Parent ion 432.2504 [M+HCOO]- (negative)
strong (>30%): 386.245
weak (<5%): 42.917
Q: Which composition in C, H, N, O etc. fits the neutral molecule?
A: C22H33N3O3
Q: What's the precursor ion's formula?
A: C23H34N3O5-
Q: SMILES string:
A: CC(C)C(=O)Nc1ccc(C(=O)NCCNC(=O)CCC2CCCCC2)cc1
Q: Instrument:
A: Orbitrap ID-X
Q: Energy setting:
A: NCE 15
